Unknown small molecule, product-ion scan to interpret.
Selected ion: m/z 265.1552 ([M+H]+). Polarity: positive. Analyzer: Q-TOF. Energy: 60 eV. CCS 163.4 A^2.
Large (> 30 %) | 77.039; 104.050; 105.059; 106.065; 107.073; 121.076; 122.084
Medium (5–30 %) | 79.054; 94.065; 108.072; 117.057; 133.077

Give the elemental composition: C14H20N2O3
Best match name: methyl 2-[(2-methyl-3-propanamidophenyl)amino]propanoate
Translate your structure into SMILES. CCC(=O)Nc1cccc(NC(C)C(=O)OC)c1C
